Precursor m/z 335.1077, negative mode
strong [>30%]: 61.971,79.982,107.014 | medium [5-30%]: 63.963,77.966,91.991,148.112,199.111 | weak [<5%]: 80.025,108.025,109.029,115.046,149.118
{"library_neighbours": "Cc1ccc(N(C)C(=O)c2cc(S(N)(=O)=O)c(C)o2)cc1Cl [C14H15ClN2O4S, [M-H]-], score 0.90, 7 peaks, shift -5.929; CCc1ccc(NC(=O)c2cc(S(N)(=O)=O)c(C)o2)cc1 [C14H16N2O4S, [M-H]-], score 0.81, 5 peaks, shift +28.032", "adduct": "[M-H]-", "candidate_formulas": "C16H20N2O4S (+1.8 ppm), C13H24ClF3O2S (+3.6 ppm), C19H16F4O (+3.7 ppm), C9H12F4N10 (-9.7 ppm); 78 CHNOPSFCl formulas within 10 ppm", "formula": "C16H20N2O4S", "smiles": "Cc1oc(C(=O)N(C)c2cccc(C(C)C)c2)cc1S(N)(=O)=O", "instrument": "Bruker timsTOF Pro 2", "collision_energy": "60 eV", "ccs": "181.1"}
